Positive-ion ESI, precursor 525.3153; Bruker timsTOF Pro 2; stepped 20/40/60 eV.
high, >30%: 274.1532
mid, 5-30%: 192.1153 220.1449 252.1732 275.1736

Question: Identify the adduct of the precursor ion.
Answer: [2M+Na]+
Question: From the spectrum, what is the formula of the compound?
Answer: C13H21N3O2
Question: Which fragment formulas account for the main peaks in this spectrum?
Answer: 274.1532 C13H21N3NaO2+; 220.1449 C12H18N3O+
Question: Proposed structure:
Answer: C1(OC)(c2nnc3n2CC(C)(C)CC3)CCOC1
Question: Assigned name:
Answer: 3-(3-methoxyoxolan-3-yl)-6,6-dimethyl-5H,6H,7H,8H-[1,2,4]triazolo[4,3-a]pyridine
